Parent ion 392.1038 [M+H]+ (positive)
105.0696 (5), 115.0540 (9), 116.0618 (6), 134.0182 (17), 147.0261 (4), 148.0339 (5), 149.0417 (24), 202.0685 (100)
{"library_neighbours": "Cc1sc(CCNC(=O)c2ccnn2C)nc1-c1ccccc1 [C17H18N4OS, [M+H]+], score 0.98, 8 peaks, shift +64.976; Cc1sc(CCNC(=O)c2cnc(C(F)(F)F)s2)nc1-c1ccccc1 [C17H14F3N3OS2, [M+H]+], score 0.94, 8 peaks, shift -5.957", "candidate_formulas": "C19H16F3N3OS (-0.2 ppm), C14H19F5NO4P (-1.7 ppm), C16H18ClN7OS (-4.3 ppm), C9H17F4N9S2 (-4.9 ppm); 82 CHNOPSFCl formulas within 5 ppm", "formula": "C19H16F3N3OS", "fragments": "202.0685 C12H12NS+", "rdbe": "12", "smiles": "Cc1sc(CCNC(=O)c2ccc(C(F)(F)F)nc2)nc1-c1ccccc1", "instrument": "Orbitrap ID-X", "collision_energy": "NCE 60%"}
